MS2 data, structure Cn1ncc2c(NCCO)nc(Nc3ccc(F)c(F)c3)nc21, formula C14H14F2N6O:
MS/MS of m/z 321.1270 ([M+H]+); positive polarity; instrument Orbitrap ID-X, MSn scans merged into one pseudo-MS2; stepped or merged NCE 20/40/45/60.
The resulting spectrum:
BEGIN PEAKS
  mz 321.1270; intensity 1000
  mz 260.0740; intensity 334
  mz 303.1165; intensity 284
  mz 167.0928; intensity 218
  mz 124.0505; intensity 123
  mz 123.0665; intensity 109
  mz 44.0495; intensity 98
  mz 121.0509; intensity 97
  mz 146.0461; intensity 77
  mz 79.0290; intensity 70
  mz 148.0618; intensity 54
  mz 261.0581; intensity 51
END PEAKS
